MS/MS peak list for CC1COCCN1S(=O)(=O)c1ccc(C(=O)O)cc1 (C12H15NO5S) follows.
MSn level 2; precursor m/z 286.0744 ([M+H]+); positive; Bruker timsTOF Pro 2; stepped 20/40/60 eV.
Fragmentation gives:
strong (>30%): 86.0599 121.0288 184.9907 228.0333
medium (5-30%): 65.0388 101.0839 286.0749
